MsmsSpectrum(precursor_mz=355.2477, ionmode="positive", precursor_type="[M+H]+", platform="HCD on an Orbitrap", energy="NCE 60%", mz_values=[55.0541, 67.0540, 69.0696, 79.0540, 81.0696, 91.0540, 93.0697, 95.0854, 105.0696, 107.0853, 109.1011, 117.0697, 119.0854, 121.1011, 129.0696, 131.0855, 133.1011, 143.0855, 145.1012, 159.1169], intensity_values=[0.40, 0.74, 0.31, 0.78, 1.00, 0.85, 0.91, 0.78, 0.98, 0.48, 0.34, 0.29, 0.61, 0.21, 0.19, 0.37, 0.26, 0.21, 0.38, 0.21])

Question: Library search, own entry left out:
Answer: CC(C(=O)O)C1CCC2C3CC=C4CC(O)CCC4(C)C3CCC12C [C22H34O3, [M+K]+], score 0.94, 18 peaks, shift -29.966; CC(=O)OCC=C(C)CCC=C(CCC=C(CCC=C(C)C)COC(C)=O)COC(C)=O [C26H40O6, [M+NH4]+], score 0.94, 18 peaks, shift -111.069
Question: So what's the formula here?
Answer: C20H34O5
Question: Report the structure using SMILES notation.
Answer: CC1CCC2(CO)C(C(=O)O)=CCCC2C1(C)CCC(CO)CCO
